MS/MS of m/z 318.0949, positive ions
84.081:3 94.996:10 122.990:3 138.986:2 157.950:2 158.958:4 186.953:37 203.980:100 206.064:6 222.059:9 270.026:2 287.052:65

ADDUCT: [M+H]+
FORMULA: C12H19N3O3S2
RDBE: 5
SMILES: CNCC1CCCN1C(=O)c1cc(S(N)(=O)=O)c(C)s1
NAME: 2-methyl-5-{2-[(methylamino)methyl]pyrrolidine-1-carbonyl}thiophene-3-sulfonamide
INSTRUMENT: Bruker timsTOF Pro 2
COLLISION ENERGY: 40 eV
CCS: 178.3
